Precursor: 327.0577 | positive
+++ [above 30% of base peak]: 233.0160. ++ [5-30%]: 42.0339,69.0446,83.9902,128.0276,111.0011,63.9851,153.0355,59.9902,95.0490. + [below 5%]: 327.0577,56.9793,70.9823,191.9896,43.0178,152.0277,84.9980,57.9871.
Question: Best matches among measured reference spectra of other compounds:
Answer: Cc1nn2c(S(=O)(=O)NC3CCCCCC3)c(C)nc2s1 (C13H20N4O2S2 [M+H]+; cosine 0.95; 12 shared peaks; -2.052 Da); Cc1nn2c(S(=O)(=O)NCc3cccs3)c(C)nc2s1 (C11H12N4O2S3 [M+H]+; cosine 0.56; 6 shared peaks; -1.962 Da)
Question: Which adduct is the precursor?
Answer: [M+H]+
Question: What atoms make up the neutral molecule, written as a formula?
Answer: C12H14N4O3S2
Question: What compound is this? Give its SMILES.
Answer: Cc1ccc(CNS(=O)(=O)c2c(C)nc3sc(C)nn23)o1
Question: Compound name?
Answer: 2,6-DIMETHYL-N-[(5-METHYLFURAN-2-YL)METHYL]IMIDAZO[2,1-B][1,3,4]THIADIAZOLE-5-SULFONAMIDE
Question: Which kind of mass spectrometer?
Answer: Orbitrap ID-X, MSn scans merged into one pseudo-MS2
Question: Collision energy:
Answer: merged NCE 20/30/40/60
